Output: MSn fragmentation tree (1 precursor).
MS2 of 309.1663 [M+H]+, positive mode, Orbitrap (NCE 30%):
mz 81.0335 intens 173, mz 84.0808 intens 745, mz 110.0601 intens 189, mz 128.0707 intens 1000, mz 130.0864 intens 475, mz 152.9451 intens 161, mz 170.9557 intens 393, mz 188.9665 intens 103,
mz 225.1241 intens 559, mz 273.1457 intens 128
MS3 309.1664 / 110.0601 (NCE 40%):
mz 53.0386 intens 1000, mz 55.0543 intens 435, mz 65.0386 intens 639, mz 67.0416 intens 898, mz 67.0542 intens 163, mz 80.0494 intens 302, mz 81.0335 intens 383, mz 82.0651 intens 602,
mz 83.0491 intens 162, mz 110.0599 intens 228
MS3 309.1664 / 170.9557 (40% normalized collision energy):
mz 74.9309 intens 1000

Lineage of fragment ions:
C12H25N2O7+, minus C6H17NO6 gives C6H8NO+
- Best-fit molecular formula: C12H24N2O7
- Assign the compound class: Organic acids and derivatives > Carboxylic acids and derivatives > Amino acids, peptides, and analogues
- What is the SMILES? NC(CCCCNCC(=O)C(O)C(O)C(O)CO)C(=O)O
- Proposed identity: fructosyl-lysine
